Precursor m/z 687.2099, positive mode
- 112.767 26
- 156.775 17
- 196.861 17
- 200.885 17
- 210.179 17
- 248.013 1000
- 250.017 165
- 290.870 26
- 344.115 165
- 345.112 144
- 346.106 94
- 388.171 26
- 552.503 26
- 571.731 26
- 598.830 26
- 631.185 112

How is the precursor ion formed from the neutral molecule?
[2M+H]+
Formula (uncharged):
C16H22ClNO3S
Inferred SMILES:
C1(C)CCCCC1N(C)C(=O)CS(=O)(=O)c1ccccc1Cl
Name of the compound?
2-(2-chlorobenzenesulfonyl)-N-methyl-N-(2-methylcyclohexyl)acetamide
MS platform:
Bruker timsTOF Pro 2
Which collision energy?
40 eV
Collision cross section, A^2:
240.2
